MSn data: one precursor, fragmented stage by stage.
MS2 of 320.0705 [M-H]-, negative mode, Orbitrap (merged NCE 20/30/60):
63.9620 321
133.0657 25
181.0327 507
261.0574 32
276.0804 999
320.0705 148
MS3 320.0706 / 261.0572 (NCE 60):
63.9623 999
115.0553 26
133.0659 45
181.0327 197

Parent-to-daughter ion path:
C14H14N3O4S-, minus C2H3O2 gives C12H11N3O2S-
1. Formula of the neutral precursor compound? C14H15N3O4S
2. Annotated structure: Cn1ncc(NS(=O)(=O)c2ccc3c(c2)CCC3)c1C(=O)O
3. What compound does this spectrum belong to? 4-(2,3-dihydro-1H-indene-5-sulfonamido)-1-methyl-1H-pyrazole-5-carboxylic acid
